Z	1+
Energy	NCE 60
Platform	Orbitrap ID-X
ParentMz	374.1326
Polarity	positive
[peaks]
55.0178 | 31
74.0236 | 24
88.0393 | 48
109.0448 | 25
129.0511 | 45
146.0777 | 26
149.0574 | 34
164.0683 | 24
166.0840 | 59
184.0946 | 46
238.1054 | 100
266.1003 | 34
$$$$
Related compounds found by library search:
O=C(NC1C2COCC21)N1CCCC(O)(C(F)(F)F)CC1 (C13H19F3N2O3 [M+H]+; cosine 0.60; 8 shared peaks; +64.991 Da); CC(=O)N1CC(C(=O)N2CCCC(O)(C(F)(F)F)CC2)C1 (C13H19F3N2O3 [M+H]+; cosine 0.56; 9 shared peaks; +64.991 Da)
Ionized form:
[M+H]+
Anyone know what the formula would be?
C16H18F3N3O4
Key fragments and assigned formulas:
238.1054 C10H15F3NO2+; 184.0946 C7H13F3NO+; 166.0840 C7H11F3N+; 149.0574 C7H8F3+; 129.0511 C7H7F2+
Substructures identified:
amide, alcohol, furan, trifluoromethyl
SMILES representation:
O=C(CCc1nc(-c2ccoc2)no1)N1CCCC(O)(C(F)(F)F)CC1
